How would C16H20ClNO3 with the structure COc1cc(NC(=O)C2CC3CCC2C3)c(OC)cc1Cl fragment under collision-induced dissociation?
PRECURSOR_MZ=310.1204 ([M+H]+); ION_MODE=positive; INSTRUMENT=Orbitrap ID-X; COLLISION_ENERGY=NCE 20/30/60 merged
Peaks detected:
'67.0538' '11' C5H7+
'95.0124' '3'
'95.0851' '100' C7H11+
'123.0800' '30' C8H11O+
'138.0545' '3' C7H8NO2+
'188.0469' '8' C8H11ClNO2+
'310.1187' '13' C16H21ClNO3+
